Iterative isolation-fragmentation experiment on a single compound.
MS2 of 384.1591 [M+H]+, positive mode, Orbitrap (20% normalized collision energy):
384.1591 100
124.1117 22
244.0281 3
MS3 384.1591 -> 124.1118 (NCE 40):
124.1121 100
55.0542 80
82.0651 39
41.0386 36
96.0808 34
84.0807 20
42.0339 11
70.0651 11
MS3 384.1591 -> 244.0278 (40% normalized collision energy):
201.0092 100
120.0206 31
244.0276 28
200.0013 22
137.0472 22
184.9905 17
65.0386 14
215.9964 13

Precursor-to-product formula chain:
C17H26N3O5S+ -(C9H12N2O5S)-> C8H14N+
C17H26N3O5S+ -(C8H16N2)-> C9H10NO5S+
Identify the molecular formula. C17H25N3O5S. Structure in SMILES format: S(N)(=O)(=O)c1cc(OC)c(OC)c(C(=O)NCC2CCCN2CC=C)c1. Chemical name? Veralipride.
